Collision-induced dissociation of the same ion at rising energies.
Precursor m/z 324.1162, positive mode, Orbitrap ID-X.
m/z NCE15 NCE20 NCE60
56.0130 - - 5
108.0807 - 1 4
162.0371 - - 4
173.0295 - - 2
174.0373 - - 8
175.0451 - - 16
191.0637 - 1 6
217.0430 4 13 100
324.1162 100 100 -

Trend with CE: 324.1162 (C18H18N3OS+) dominant early, 217.0430 (C11H9N2OS+) dominant late.
ADDUCT: [M+H]+
FORMULA: C18H17N3OS
SMILES: Cc1cccc(NC(=O)NCc2cncc(-c3ccsc3)c2)c1
